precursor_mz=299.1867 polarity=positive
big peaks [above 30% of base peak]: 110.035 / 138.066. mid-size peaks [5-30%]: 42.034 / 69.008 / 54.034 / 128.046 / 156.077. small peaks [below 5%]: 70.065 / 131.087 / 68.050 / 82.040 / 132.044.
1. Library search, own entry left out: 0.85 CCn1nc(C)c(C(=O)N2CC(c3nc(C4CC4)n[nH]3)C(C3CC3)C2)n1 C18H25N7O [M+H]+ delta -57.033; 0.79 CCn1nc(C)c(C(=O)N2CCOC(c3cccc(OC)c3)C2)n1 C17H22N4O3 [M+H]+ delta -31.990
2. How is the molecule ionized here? [M+H]+
3. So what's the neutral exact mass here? 298.1794
4. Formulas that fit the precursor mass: C17H22N4O (+0.2 ppm), C9H24ClFN8 (-0.8 ppm), C13H27FO6 (+0.9 ppm), C9H26N6O3S (+2.4 ppm); 8 CHNOPSFCl formulas within 5 ppm
5. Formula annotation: C17H22N4O
6. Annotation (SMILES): CCn1nc(C)c(C(=O)N2CCCCCc3ccccc32)n1
7. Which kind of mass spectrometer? Orbitrap ID-X
8. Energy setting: 60% (normalized)
